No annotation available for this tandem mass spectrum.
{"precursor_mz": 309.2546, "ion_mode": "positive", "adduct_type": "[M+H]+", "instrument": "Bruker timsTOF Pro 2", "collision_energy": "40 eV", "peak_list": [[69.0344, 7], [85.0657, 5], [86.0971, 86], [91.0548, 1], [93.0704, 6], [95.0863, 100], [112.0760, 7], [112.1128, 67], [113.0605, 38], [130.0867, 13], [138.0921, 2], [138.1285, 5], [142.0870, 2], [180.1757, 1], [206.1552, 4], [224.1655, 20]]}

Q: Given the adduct [M+H]+, what is the neutral mass? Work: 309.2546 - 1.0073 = 308.2473 Da.
Only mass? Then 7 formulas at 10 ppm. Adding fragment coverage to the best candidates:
C11H32N8S +0.8 ppm, 47%
C18H32N2O2 +3.1 ppm, 100%
C11H29FN8O +8.1 ppm, 45%
C13H30F2N6 -8.7 ppm, 42%
No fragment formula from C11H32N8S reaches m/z 113.0605, yet C18H32N2O2 explains it as C6H9O2+.
Result: C18H32N2O2 explains the most MS/MS signal at +3.1 ppm, RDBE 4.
Here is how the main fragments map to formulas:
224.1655 C13H22NO2+, loss of piperidine (C5H11N)
113.0605 C6H9O2+, loss of C12H24N2
112.1128 C7H14N+, loss of C11H19NO2
95.0863 C7H11+, loss of C11H22N2O2
86.0971 C5H12N+, loss of C13H21NO2
Product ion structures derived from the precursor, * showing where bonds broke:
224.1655 *C1(CNC(=O)C2CCOC2C)CCCCC1
113.0605 *C(=O)C1CCOC1C
112.1128 *NCC1(*)CCCCC1
95.0863 *CC1(*)CCCCC1
The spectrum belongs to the C18H32N2O2 compound CC1OCCC1C(=O)NCC1(N2CCCCC2)CCCCC1.
